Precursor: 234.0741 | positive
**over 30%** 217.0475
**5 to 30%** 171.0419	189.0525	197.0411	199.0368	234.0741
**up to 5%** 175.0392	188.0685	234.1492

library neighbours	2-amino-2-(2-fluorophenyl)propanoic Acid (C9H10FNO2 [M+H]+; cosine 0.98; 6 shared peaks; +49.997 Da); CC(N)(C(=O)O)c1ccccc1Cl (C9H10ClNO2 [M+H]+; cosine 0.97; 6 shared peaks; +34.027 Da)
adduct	[M+H]+
formula	C10H10F3NO2
groups	carboxylic acid, primary amine, benzene ring, trifluoromethyl
smiles	CC(N)(C(=O)O)c1cccc(C(F)(F)F)c1
name	2-amino-2-[3-(trifluoromethyl)phenyl]propanoic acid
instrument	Orbitrap ID-X
collision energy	15% (normalized)
